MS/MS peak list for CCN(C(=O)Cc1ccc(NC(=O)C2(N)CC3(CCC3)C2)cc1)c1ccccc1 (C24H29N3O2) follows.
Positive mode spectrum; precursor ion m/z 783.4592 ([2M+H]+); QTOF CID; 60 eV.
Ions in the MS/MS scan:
high [>30%]: 255.1500 [C16H19N2O+]; 110.0971 [C7H12N+]
mid [5-30%]: 122.0970 [C8H12N+]; 106.0659 [C7H8N+]; 93.0701 [C7H9+]; 374.2233 [C24H28N3O+]; 138.0927 [C8H12NO+]
low [<5%]: 226.1210
CCS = 287.0
